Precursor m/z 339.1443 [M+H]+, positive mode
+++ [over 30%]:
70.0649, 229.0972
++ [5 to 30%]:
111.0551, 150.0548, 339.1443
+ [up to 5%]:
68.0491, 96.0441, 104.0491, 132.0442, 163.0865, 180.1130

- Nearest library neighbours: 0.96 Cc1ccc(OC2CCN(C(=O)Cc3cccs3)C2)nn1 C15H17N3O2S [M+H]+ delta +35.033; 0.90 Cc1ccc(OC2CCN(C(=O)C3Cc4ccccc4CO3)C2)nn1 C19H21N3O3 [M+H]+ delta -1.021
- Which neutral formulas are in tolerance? C10H22N6O5S (-0.6 ppm), C13H27ClN4S2 (+1.4 ppm), C18H18N4O3 (-2.6 ppm); 29 CHNOPSFCl formulas within 5 ppm
- Formula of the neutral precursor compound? C18H18N4O3
- Major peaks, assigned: 229.0972 C13H13N2O2+; 180.1130 C9H14N3O+; 163.0865 C9H11N2O+; 111.0551 C5H7N2O+; 70.0649 C4H8N+
- What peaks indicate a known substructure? 70.0649 = pyrrolinium (proline/pyrrolidine immonium)
- What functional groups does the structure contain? amide; benzene ring; pyrrolidine
- SMILES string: Cc1ccc(OC2CCN(C(=O)Cc3noc4ccccc34)C2)nn1
- Instrument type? Orbitrap ID-X
- CE: NCE 20/30/60 merged
